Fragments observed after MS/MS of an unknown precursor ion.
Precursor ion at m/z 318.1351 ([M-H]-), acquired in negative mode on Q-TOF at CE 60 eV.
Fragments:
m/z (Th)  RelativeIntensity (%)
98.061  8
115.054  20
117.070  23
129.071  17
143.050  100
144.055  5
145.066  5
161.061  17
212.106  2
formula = C17H21NO5
smiles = O=C(O)CC1CN(C(=O)CC2OCCc3ccccc32)CCO1
name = 2-{4-[2-(3,4-dihydro-1H-2-benzopyran-1-yl)acetyl]morpholin-2-yl}acetic acid
